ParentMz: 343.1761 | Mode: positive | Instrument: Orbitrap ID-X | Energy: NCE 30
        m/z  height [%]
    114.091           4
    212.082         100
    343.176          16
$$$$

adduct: [M+H]+
formula: C18H22N4O3
smiles: O=C(c1ccc(-c2n[nH]c(C3CC3)n2)cc1)N1CCOCC1CCO
